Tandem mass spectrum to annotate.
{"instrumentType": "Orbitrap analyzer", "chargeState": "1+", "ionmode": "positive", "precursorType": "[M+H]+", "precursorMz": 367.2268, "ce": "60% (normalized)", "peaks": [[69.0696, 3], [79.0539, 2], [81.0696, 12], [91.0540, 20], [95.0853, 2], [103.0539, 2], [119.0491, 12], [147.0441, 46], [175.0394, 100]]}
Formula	C24H30O3
Smiles	CC(C)=CCCC(C)=CCOc1ccc2ccc(=O)oc2c1CC=C(C)C
Name	O-geranylosthenol
Reported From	Casimiroa greggii
